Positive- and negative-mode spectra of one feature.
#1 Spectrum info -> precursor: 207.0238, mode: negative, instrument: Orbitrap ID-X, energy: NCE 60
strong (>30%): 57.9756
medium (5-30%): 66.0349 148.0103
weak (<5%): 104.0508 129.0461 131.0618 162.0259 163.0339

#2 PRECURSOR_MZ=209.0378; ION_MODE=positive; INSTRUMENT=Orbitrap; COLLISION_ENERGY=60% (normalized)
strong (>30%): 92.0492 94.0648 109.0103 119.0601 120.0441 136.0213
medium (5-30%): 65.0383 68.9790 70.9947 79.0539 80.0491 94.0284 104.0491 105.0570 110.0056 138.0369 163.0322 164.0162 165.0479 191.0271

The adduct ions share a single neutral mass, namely 208.0311 from 207.0238 as [M-H]-; 208.0305 from 209.0378 as [M+H]+.
What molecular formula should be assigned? C9H8N2O2S
Peak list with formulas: from the [M-H]- precursor, 163.0339 C8H7N2S-, 148.0103 C7H4N2S-, 66.0349 C4H4N-
Structure, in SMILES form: Cc1ncsc1-c1c[nH]cc1C(=O)O
